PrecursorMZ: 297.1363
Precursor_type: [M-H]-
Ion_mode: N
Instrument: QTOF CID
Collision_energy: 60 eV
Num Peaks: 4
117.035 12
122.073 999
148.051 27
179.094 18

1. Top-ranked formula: C16H18N4O2
2. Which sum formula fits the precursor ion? C16H17N4O2-
3. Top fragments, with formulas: 122.073 C6H8N3-
4. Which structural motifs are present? amide; benzene ring; pyrazole
5. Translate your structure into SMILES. O=C(Cc1ccccc1)NCC(=O)Nc1cc(C2CC2)n[nH]1
